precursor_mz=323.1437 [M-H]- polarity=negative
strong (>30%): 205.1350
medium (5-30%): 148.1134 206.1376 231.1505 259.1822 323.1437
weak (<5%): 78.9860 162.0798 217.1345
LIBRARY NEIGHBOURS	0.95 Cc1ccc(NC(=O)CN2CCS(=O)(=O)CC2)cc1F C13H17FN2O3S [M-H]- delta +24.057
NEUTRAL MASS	324.1508
CANDIDATE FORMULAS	C16H24N2O3S (+0.7 ppm), C10H25N6O2PS (+3.8 ppm), C16H24F4S (-7.7 ppm); 39 CHNOPSFCl formulas within 10 ppm
FORMULA	C16H24N2O3S
FRAGMENTS	231.1505 C14H19N2O-, 205.1350 C12H17N2O-, 148.1134 C10H14N-
SMILES	CCCCc1ccc(NC(=O)CN2CCS(=O)(=O)CC2)cc1
INSTRUMENT	Bruker timsTOF Pro 2
COLLISION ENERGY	stepped 20/40/60 eV
CCS	185.9
